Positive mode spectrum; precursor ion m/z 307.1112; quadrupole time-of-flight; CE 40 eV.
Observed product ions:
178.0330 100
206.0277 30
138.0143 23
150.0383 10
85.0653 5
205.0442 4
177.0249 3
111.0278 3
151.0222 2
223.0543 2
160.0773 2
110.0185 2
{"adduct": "[M+H]+", "formula": "C15H18N2O3S", "smiles": "N(CC1CCCO1)C(=O)Cc1nc(-c2ccco2)c(C)s1"}
